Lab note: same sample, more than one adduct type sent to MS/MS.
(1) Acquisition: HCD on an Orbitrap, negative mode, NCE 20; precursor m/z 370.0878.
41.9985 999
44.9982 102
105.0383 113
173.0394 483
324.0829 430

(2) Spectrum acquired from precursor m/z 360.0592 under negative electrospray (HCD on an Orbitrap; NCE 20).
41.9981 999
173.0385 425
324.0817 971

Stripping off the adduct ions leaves 325.0896 from 370.0878 as [M+HCOO]-, 325.0898 from 360.0592 as [M+Cl]-.
Which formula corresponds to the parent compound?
C14H16FN3O3S
Main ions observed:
from the [M+HCOO]- precursor, 324.0829 C14H15FN3O3S-, 105.0383 C4H9OS-, 41.9985 CNO-
Structural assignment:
CCOCCSc1nnc(CNC(=O)c2ccc(F)cc2)o1
